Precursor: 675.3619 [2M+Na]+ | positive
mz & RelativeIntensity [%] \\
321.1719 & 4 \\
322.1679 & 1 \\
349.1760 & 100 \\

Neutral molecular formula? C17H22N6O
Instrument: Bruker timsTOF Pro 2
CE: 40 eV
CCS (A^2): 262.0
